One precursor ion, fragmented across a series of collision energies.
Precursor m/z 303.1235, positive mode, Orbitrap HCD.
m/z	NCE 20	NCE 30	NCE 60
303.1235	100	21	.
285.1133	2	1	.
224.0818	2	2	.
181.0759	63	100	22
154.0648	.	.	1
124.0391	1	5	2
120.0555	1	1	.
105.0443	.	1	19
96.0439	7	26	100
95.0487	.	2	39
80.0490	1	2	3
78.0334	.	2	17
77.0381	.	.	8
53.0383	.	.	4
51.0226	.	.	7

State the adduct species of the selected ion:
[M+H]+
Determine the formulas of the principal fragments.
181.0759 C12H9N2+; 105.0443 C6H5N2+; 78.0334 C5H4N+
What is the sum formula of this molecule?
C18H14N4O
Structure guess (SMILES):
O=C(NN=C(c1ccccc1)c1ccccn1)c1ccccn1
